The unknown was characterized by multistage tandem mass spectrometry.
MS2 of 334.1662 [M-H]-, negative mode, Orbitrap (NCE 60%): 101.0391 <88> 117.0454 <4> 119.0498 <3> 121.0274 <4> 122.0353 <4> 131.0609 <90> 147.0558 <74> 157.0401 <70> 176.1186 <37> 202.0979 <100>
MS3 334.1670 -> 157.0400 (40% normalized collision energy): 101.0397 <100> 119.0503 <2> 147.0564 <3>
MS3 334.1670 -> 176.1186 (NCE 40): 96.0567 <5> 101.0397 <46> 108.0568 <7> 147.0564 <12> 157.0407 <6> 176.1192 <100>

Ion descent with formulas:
C19H20N5O- -(C10H15N3)-> C9H5N2O-
C19H20N5O- -(C9H6N2O)-> C10H14N3-
Formula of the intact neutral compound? C19H21N5O
Resolved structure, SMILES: C(C(=O)Nc1cc(C2CC3CCC2C3)[nH]n1)c1[nH]nc2ccccc12
